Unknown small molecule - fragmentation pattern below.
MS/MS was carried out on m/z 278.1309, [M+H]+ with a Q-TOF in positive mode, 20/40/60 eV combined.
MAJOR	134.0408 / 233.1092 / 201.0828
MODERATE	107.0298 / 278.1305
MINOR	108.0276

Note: [M+H]+ assumed; M = 278.1309 - 1.0073 = 277.1236 Da.
10 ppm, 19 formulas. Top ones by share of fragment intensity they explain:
C16H20ClNO +1.0 ppm, 38%
C15H20NO2P +1.7 ppm, 52%
C6H18ClF2N7O +2.5 ppm, 38%
C14H16FN3O2 +3.5 ppm, 99%
C7H13F2N9O +9.1 ppm, 60%
Fragment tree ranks C14H16FN3O2 first (+3.5 ppm, RDBE 8).
Product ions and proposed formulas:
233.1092 C13H14FN2O+, loss of formamide (or NH3 + CO) (CH3NO)
201.0828 C12H10FN2+, loss of C2H7NO2
134.0408 C8H5FN+, loss of C6H12N2O2
107.0298 C7H4F+, loss of C7H13N3O2
Solution: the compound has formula C14H16FN3O2 and SMILES COC1CC(C(N)=O)N(Cc2cc(C#N)ccc2F)C1.
